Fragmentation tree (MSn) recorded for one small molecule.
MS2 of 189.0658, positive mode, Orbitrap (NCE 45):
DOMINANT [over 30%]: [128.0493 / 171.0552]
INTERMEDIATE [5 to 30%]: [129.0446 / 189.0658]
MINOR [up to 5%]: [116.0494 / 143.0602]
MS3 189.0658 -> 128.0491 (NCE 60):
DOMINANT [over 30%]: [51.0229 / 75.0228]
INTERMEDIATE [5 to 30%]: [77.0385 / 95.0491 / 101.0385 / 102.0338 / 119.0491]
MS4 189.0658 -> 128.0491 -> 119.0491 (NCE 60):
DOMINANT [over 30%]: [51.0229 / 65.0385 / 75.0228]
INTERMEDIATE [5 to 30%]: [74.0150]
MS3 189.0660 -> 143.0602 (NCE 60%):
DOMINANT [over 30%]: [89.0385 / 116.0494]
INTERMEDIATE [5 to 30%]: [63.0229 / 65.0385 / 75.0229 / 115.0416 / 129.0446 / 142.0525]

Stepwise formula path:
C10H9N2O2+ -(CH3NO2)-> C9H6N+
C10H9N2O2+ -(CH2O2)-> C9H7N2+
Note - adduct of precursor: [M+H]+. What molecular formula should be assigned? C10H8N2O2. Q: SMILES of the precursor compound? Nc1c(C(=O)O)cnc2ccccc12.
